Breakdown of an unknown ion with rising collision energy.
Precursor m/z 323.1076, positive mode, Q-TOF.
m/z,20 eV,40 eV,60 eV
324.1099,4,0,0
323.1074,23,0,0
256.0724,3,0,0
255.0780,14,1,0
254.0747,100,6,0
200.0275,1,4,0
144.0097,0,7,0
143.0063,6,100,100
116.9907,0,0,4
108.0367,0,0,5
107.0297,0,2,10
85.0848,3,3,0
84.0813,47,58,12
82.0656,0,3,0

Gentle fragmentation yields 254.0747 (C13H14ClFNO+) as the main ion, while stronger fragmentation makes 143.0063 (C7H5ClF+) the main ion.
Q: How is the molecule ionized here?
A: [M+H]+
Q: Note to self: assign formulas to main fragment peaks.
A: 254.0747 C13H14ClFNO+; 143.0063 C7H5ClF+; 84.0813 C5H10N+
Q: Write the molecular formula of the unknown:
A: C15H16ClFN4O
Q: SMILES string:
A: C1CN(C(=O)Cc2ccc(F)cc2Cl)CCC1n1ccnn1
